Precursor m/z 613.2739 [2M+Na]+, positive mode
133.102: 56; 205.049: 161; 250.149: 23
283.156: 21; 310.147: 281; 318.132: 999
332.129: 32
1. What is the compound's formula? C15H21NO5
2. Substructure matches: carboxylic acid, amide, methoxy, benzene ring
3. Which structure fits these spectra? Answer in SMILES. COc1ccc(OCC(=O)NC(CC(C)C)C(=O)O)cc1
4. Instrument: Bruker timsTOF Pro 2
5. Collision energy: 40 eV
6. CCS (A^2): 250.3
